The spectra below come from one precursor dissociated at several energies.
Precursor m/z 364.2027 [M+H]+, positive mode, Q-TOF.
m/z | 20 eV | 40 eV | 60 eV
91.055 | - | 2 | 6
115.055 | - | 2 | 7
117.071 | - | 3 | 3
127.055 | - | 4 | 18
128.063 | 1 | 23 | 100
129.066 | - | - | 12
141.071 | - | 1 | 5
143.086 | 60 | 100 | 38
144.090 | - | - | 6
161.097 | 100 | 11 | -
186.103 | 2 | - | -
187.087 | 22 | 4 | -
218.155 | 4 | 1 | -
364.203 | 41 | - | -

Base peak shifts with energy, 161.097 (C11H13O+) first, then 128.063 (C10H8+) at the top of the ramp.
FRAGMENTS: 187.087 C11H11N2O+, 161.097 C11H13O+, 143.086 C11H11+, 128.063 C10H8+, 127.055 C10H7+
FORMULA: C22H25N3O2
SMILES: CC(C)Cc1ccccc1C(=O)NC(C)Cn1ncc2ccccc2c1=O
